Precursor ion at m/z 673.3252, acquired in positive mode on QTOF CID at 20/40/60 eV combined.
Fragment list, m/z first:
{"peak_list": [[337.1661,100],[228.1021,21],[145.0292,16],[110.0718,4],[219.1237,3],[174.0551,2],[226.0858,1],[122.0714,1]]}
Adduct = [2M+H]+
Formula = C19H20N4O2
Fragments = 337.1661 C19H21N4O2+; 228.1021 C14H14NO2+; 145.0292 C9H5O2+
Rdbe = 12
Smiles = CN(c1cccnn1)C1CCN(C(=O)c2cc3ccccc3o2)CC1
